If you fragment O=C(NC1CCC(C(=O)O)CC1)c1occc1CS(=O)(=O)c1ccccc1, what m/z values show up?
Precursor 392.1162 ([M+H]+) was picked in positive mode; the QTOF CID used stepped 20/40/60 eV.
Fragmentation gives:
MAJOR [30-100%] | 124.040 [C6H6NO2+], 249.022 [C12H9O4S+], 250.108 [C13H16NO4+], 392.117 [C19H22NO6S+]
MODERATE [5-30%] | 81.071 [C6H9+], 96.045 [C5H6NO+], 125.006 [C6H5OS+], 157.066, 185.060 [C12H9O2+], 232.097 [C13H14NO3+], 266.049 [C12H12NO4S+], 374.107 [C19H20NO5S+]
